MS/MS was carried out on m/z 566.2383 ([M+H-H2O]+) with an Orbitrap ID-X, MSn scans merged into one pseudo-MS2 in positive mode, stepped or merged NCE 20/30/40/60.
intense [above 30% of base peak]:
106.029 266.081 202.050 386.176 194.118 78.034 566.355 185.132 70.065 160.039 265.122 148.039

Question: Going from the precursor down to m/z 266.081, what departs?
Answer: C15H24O6
Question: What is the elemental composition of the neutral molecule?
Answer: C31H37NO10
Question: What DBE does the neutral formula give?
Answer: 14
Question: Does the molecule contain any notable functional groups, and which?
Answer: ester, alcohol, pyridine
Question: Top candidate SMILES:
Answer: CC(=O)OCC1(C)C(OC(C)=O)CCC2(C)C1CC(OC(C)=O)C1(C)Oc3cc(-c4cccnc4)oc(=O)c3C(O)C21
Question: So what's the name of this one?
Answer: Pyripyropene A
